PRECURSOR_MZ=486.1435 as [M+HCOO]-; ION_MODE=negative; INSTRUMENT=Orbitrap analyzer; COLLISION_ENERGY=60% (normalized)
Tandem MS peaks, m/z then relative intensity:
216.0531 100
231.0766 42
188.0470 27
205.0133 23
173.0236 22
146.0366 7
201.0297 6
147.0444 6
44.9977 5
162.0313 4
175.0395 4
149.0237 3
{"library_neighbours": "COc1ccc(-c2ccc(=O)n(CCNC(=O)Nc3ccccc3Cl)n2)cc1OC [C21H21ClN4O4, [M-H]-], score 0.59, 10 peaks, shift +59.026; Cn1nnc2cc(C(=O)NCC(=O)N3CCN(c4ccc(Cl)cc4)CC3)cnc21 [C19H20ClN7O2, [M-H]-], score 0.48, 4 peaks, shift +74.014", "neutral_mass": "441.1455", "formula": "C23H24ClN3O4", "smiles": "COc1ccc(-c2ccc(=O)n(CCCC(=O)Nc3cccc(Cl)c3C)n2)cc1OC"}
